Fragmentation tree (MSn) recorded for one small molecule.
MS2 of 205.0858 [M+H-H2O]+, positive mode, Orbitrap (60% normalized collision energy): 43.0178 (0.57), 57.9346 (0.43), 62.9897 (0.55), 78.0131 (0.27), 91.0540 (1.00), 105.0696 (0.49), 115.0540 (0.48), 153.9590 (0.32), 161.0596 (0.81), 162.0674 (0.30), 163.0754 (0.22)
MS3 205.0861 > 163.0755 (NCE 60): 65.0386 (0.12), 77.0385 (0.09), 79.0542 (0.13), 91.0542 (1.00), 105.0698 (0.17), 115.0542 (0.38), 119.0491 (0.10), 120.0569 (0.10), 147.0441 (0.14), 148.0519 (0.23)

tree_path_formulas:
C12H13O3+ -(C2H2O)-> C10H11O2+
1. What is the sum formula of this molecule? C12H14O4
2. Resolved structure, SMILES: CC1=CC2=C(C)C(=O)C(C)(O)C(O)C2=CO1
